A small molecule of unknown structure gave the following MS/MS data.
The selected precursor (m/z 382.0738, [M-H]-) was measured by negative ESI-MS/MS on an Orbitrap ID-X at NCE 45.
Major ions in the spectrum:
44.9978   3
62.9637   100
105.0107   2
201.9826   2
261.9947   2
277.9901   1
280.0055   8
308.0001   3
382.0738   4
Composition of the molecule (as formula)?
C15H24Cl2NO4P
Assign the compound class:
Halobenzenes
Connectivity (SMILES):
CCOC(OCC)P(=O)(O)CCCNCc1ccc(Cl)c(Cl)c1
